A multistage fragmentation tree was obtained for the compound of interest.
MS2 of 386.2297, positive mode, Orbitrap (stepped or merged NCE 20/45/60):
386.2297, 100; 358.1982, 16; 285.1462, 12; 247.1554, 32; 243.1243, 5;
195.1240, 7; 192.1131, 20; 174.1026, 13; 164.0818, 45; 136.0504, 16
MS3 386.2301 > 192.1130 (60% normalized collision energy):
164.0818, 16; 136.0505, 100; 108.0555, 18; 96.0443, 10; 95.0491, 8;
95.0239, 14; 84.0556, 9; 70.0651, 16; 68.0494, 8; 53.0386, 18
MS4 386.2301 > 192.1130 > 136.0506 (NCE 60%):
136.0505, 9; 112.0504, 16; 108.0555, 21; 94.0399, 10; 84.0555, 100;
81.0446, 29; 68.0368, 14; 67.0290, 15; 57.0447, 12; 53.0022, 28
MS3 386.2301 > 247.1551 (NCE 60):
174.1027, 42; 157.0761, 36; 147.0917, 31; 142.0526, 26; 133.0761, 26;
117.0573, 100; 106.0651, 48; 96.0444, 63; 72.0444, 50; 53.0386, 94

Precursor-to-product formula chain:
C19H28N7O2+ -(C9H14N4O)-> C10H14N3O+ -(C4H8)-> C6H6N3O+
C19H28N7O2+ -(C6H9N3O)-> C13H19N4O+
PRECURSOR_TYPE: [M+H]+
From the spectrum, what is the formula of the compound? C19H27N7O2
Structure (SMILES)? CCOc1ccnc(NC2CCN(c3nc(C(=O)N(C)C)nc(C)c3C)C2)n1
